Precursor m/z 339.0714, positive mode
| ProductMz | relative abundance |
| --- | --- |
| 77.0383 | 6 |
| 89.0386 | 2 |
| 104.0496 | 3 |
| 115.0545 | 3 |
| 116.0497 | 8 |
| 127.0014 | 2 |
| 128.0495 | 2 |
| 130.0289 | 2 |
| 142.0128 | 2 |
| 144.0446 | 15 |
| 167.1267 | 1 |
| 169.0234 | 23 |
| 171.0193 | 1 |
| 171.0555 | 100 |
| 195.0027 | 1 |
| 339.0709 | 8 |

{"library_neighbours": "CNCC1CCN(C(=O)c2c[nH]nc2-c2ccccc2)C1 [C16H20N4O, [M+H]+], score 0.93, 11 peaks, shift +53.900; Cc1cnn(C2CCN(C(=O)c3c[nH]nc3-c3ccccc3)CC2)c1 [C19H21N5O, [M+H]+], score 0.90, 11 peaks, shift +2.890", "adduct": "[M+H]+", "formula": "C17H11FN4OS", "fragments": "171.0555 C10H7N2O+, 169.0234 C7H6FN2S+, 77.0383 C6H5+", "diagnostic_ions": "77.0383 = phenyl", "smiles": "O=C(Nc1nc2ccc(F)cc2s1)c1c[nH]nc1-c1ccccc1", "name": "N-(6-fluoro-1,3-benzothiazol-2-yl)-3-phenyl-1H-pyrazole-4-carboxamide", "instrument": "Bruker timsTOF Pro 2", "collision_energy": "stepped 20/40/60 eV", "ccs": "174.1"}
